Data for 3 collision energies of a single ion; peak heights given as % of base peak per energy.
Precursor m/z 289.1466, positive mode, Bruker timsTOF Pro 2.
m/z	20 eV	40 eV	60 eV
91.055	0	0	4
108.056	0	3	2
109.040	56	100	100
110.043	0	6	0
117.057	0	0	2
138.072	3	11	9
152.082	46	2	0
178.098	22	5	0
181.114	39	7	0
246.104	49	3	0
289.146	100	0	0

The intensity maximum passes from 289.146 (C15H18FN4O+) at low energy to 109.040 (C5H5N2O+) at high energy.
ADDUCT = [M+H]+
FRAGMENTS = 246.104 C13H13FN3O+, 181.114 C10H14FN2+, 178.098 C9H12N3O+, 152.082 C7H10N3O+, 138.072 C8H9FN+, 109.040 C5H5N2O+
FORMULA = C15H17FN4O
SMILES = Cc1cc(C(=O)N2CCN(c3ccccc3F)CC2)[nH]n1
